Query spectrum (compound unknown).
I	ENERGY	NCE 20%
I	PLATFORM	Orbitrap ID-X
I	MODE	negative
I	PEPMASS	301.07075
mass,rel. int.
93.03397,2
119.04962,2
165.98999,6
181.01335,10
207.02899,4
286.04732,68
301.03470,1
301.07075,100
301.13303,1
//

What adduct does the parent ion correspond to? [M-H]-
Provide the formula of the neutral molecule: C16H14O6
Pathway/superclass/class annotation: Shikimates and Phenylpropanoids > Flavonoids
Structure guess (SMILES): COc1c(O)cc2c(c1O)C(=O)CC(c1ccc(O)cc1)O2
Putative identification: 6-Methoxynaringenin
